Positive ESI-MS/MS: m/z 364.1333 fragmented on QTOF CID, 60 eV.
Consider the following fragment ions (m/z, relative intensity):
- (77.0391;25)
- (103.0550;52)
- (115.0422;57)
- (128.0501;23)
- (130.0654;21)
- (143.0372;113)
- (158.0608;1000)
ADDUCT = [M+H]+
NEUTRAL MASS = 363.1253
FRAGMENTS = 158.0608 C10H8NO+; 115.0422 C8H5N+
FORMULA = C17H21N3O4S
RDBE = 9
GROUPS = amide; methoxy; sulfonamide; benzene ring; pyridine; piperidine
NAME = N-[1-(6-methoxyquinoline-2-carbonyl)piperidin-4-yl]methanesulfonamide
SMILES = COc1ccc2nc(C(=O)N3CCC(NS(C)(=O)=O)CC3)ccc2c1
